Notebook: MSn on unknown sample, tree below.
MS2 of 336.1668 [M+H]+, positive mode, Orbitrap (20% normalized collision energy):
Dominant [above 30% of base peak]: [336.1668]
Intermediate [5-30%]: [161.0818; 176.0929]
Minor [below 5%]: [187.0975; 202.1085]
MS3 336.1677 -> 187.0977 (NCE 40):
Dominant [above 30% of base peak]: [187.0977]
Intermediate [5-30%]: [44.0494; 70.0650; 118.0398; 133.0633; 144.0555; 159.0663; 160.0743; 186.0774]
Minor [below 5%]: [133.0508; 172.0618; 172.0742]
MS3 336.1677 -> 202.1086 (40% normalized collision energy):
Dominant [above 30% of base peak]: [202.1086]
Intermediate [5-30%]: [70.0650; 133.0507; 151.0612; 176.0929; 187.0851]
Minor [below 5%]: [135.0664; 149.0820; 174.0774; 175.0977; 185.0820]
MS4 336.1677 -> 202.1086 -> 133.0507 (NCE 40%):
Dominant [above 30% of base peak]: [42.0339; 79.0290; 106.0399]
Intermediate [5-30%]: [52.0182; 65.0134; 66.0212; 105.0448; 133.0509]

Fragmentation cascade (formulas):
C16H18N9+ -(C6H7N5)-> C10H11N4+
C16H18N9+ -(C6H6N4)-> C10H12N5+ -(C4H7N)-> C6H5N4+
1. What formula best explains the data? C16H17N9
2. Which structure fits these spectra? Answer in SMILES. C1CN(c2ncnc3cc[nH]c23)CCN1c1ncnc2c1ncn2C
